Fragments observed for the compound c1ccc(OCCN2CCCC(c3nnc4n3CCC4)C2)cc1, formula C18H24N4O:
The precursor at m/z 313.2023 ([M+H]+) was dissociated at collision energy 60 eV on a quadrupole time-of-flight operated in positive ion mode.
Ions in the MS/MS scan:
dominant, >30%: 164.1160	136.0879 [C7H10N3+]	121.0660 [C8H9O+]	77.0399 [C6H5+]
intermediate, 5-30%: 123.0799 [C8H11O+]	110.0723 [C5H8N3+]	93.0709 [C7H9+]	91.0555 [C7H7+]
Ion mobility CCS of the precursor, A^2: 176.7
